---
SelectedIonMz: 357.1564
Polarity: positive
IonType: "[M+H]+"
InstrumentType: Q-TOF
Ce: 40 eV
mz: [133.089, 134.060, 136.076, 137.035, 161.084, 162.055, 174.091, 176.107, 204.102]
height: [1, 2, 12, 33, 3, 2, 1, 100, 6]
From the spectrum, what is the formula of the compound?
C18H20N4O4
Structure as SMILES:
COc1cccc(N2CCCC(NC(=O)c3cc4n(n3)CCO4)C2=O)c1
